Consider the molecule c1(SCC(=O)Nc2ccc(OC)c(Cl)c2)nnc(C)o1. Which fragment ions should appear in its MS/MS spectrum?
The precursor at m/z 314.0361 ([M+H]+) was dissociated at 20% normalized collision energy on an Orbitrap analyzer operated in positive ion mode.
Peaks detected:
dominant, above 30% of base peak: 115.050	157.007. intermediate, 5-30%: 97.040	131.027	163.063	201.090	236.059	314.036.
